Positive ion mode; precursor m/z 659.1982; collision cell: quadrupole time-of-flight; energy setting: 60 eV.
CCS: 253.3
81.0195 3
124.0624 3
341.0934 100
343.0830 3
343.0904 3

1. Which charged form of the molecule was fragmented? [2M+Na]+
2. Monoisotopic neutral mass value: 318.1038
3. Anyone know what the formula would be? C16H18N2O3S
4. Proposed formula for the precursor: C32H36N4NaO6S2+
5. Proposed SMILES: CNC(=O)CN(C)S(=O)(=O)c1ccccc1-c1ccccc1
